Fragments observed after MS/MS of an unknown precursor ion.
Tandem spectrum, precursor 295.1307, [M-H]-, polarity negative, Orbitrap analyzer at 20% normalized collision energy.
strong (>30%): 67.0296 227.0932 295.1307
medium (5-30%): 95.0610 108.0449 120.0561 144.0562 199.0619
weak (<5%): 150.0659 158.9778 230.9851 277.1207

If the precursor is [M-H]-, then M = 295.1307 + 1.0073 = 296.1380 Da.
Q: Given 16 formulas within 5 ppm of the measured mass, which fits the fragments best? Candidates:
C11H21FN2O6 -1.3 ppm, 83%
C15H16N6O -2.0 ppm, 98%
C7H18ClFN10 -2.9 ppm, 85%
C12H25FN2OS2 -4.2 ppm, 83%
Discriminating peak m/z 277.1207: C15H16N6O explains as C15H13N6-; C7H18ClFN10 has no candidate.
Note: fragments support C15H16N6O best. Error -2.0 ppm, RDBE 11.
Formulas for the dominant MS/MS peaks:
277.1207 C15H13N6-, loss of water (H2O)
227.0932 C12H11N4O-, loss of C3H4N2
199.0619 C10H7N4O-, loss of C5H8N2
144.0562 C8H6N3-, loss of C7H9N3O
120.0561 C6H6N3-, loss of C9H9N3O
108.0449 C6H6NO-, loss of C9H9N5
95.0610 C5H7N2-, loss of C10H8N4O
67.0296 C3H3N2-, loss of C12H12N4O
Likely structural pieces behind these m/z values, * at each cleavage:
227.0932 *c1ncccc1CNC(=O)c1cc(CC)[nH]n1
199.0619 *C(=O)NCc1cccnc1-n1ccnc1
144.0562 *c1cccnc1-n1ccnc1
95.0610 *c1cc(CC)[nH]n1
The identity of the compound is n1ccn(-c2ncccc2CNC(=O)c2cc(CC)[nH]n2)c1, formula C15H16N6O.
